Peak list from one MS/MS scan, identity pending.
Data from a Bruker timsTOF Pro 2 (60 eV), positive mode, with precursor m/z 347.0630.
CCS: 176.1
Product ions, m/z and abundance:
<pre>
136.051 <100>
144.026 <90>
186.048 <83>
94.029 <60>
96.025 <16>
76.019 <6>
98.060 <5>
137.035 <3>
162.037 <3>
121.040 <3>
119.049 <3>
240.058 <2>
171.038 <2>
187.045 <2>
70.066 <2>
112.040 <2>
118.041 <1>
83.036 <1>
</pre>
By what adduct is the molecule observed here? [M+H]+. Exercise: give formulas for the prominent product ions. 186.048 C7H6F2N3O+; 144.026 C6H4F2NO+; 136.051 C6H6N3O+. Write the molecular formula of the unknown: C12H12F2N4O4S. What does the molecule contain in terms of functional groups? sulfonamide; pyridine. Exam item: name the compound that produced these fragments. 5-{3-[5-(difluoromethoxy)pyridin-2-yl]-1,2,4-oxadiazol-5-yl}-2-methyl-1lambda6,2-thiazolidine-1,1-dione. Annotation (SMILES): o1nc(-c2ccc(OC(F)F)cn2)nc1C1CCN(C)S1(=O)=O.
